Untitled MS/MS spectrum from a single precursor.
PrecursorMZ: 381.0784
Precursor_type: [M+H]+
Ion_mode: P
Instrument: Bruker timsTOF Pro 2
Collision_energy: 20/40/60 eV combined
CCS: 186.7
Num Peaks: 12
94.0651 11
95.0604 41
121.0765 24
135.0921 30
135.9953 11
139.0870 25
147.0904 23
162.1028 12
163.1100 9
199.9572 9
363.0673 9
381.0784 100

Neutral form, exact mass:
380.0710
Precursor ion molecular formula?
C16H18ClN4O3S+
Major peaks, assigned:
162.1028 C9H12N3+; 147.0904 C9H11N2+; 139.0870 C7H11N2O+; 135.9953 C7H3ClN+; 135.0921 C8H11N2+; 121.0765 C7H9N2+; 95.0604 C5H7N2+; 94.0651 C6H8N+
Looking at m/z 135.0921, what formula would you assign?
C8H11N2+
Interpret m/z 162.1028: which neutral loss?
C7H6ClNO3S
Give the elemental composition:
C16H17ClN4O3S
Compound:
4-chloro-2-{[(3S,4R)-3-(hydroxymethyl)-4-(1-methyl-1H-pyrazol-4-yl)pyrrolidin-1-yl]sulfonyl}benzonitrile
Structure, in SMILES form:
Cn1cc(C2CN(S(=O)(=O)c3cc(Cl)ccc3C#N)CC2CO)cn1
